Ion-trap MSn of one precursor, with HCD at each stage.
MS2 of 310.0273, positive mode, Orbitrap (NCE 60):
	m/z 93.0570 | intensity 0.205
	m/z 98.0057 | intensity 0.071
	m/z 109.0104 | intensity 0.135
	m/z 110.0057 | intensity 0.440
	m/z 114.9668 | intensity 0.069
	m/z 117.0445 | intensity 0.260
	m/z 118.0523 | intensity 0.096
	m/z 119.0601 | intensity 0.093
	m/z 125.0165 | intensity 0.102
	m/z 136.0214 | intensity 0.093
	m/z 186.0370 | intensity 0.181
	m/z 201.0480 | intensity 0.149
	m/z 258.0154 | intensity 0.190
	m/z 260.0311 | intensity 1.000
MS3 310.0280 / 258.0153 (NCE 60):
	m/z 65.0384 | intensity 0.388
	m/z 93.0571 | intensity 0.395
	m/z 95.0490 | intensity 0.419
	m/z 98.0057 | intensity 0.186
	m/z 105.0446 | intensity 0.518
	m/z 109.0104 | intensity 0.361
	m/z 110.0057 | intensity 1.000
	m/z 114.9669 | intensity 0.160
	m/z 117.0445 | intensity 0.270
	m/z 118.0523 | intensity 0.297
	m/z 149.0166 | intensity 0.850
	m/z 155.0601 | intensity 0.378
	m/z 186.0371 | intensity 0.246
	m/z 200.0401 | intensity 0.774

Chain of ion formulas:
C13H10F2N3S2+, minus CH2F2 gives C12H8N3S2+
adduct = [M+H]+
formula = C13H9F2N3S2
smiles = n1nc(-c2cccs2)n(-c2ccccc2)c1SC(F)F
